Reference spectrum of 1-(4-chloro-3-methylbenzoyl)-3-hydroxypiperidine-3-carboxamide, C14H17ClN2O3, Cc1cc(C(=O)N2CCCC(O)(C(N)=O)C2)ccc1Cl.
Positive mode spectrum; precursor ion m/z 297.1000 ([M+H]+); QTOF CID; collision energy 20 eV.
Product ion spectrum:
153.0108:100 297.1007:29 252.0792:25 127.0872:17 84.0815:3 110.0605:2 125.0157:2
Ion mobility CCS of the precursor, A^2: 166.8
